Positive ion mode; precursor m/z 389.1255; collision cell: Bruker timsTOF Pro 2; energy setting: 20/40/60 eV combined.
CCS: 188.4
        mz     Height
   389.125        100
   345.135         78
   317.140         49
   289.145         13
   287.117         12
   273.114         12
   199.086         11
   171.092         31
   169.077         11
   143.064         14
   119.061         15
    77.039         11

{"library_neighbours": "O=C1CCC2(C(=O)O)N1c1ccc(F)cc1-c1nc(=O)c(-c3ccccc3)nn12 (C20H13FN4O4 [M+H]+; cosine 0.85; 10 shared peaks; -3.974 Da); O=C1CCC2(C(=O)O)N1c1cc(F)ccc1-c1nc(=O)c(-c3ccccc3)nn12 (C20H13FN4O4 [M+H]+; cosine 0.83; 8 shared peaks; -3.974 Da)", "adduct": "[M+H]+", "formula": "C21H16N4O4", "precursor_ion": "C21H17N4O4+", "diagnostic_ions": "77.039 = phenyl", "groups": "carboxylic acid, lactam, benzene ring", "smiles": "Cc1cccc2c1N1C(=O)CCC1(C(=O)O)n1nc(-c3ccccc3)c(=O)nc1-2"}
